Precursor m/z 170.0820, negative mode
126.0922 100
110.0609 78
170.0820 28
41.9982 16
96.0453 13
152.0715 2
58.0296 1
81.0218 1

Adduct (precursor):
[M-H]-
What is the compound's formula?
C8H13NO3
Annotated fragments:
126.0922 C7H12NO-, 110.0609 C6H8NO-, 96.0453 C5H6NO-, 41.9982 CNO-
Proposed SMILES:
CC1(CCC(=O)O)CCC(=O)N1
MS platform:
Orbitrap ID-X
Which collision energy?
NCE 30%
